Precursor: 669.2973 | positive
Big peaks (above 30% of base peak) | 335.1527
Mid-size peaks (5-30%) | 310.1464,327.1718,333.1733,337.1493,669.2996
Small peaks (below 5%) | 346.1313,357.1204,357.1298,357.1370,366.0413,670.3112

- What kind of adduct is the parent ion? [2M+H]+
- Theoretical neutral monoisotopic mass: 334.1448
- Empirical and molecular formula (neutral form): C18H23ClN2O2
- What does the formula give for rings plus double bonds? 8
- Suggested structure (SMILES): CC1(C(=O)N2CCC(c3cccc(Cl)c3)CC2)CCC(=O)NC1
- Which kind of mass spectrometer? Bruker timsTOF Pro 2
- Collision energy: 20 eV
- Collision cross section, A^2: 244.3
